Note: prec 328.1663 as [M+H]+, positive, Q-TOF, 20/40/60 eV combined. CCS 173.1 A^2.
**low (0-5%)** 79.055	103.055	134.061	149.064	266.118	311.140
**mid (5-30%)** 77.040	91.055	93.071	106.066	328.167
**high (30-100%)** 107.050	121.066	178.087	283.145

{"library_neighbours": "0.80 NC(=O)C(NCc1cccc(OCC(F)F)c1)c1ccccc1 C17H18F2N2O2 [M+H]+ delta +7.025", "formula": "C18H21N3O3", "diagnostic_ions": "91.055 = benzyl/tropylium; 77.040 = phenyl", "smiles": "CNC(=O)COc1cccc(CNC(C(N)=O)c2ccccc2)c1", "name": "2-[3-({[carbamoyl(phenyl)methyl]amino}methyl)phenoxy]-N-methylacetamide"}
